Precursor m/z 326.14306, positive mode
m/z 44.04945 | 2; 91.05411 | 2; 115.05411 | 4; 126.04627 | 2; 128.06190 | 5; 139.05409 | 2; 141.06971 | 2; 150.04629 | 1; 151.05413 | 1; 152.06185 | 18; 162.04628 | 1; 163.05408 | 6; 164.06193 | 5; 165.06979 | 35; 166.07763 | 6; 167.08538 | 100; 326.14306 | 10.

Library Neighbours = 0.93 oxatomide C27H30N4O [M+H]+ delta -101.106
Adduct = [M+H]+
Neutral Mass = 325.1361
Formula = C17H19N5S
Fragments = 167.08538 C13H11+, 165.06979 C13H9+, 152.06185 C12H8+
Groups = secondary amine, thioether, benzene ring
Smiles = C(NCCSc1nnnn1C)c1ccc(-c2ccccc2)cc1
Name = N-(biphenyl-4-ylmethyl)-2-[(1-methyl-1H-tetrazol-5-yl)sulfanyl]ethanamine
Instrument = Orbitrap ID-X, MSn scans merged into one pseudo-MS2
Collision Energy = stepped or merged NCE 15/20/40/60
